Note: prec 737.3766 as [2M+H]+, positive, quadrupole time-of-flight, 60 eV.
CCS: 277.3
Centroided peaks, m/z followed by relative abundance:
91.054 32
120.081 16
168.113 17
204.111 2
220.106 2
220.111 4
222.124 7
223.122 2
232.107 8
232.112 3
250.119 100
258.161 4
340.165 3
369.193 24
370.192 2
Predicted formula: C20H24N4O3. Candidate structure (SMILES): O=C(Nc1cc(C2CCOCC2)[nH]n1)C1CC(=O)N(Cc2ccccc2)C1.
